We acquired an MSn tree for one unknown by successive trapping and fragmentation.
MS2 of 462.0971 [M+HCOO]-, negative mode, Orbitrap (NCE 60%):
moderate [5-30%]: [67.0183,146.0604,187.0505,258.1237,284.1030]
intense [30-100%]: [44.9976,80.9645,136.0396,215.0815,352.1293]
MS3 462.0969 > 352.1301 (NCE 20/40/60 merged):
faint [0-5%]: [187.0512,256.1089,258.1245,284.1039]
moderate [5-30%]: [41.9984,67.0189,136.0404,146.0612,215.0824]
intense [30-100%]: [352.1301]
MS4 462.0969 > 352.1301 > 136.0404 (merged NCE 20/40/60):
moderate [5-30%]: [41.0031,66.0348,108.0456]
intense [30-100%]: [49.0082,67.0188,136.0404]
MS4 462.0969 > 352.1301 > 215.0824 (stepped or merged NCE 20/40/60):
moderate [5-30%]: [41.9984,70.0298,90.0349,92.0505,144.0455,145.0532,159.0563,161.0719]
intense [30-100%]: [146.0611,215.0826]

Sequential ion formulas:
C20H20N3O8S- -(CH2O4S)-> C19H18N3O4- -(C12H12N2O2)-> C7H6NO2-
C20H20N3O8S- -(CH2O4S)-> C19H18N3O4- -(C7H7NO2)-> C12H11N2O2-
Question: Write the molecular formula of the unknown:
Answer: C19H19N3O6S
Question: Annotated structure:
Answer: O=C(c1cccc(N2C(=O)CCS2(=O)=O)c1)N1CCN(C(=O)c2ccco2)CC1
